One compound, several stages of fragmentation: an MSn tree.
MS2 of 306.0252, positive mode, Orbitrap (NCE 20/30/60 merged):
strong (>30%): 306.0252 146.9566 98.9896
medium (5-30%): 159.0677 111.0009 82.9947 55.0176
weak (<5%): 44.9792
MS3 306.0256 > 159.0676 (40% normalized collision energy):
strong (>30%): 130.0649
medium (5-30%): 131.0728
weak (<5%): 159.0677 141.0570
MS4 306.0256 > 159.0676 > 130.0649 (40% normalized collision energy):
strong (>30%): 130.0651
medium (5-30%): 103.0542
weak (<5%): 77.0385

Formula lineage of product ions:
C14H12NO3S2+ -(C4H3O2S2)-> C10H9NO+ -(CHO)-> C9H8N+
- Ion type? [M+H]+
- What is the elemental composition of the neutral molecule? C14H11NO3S2
- Structural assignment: c1csc(S(=O)(=O)n2c(=O)cc(C)c3ccccc32)c1
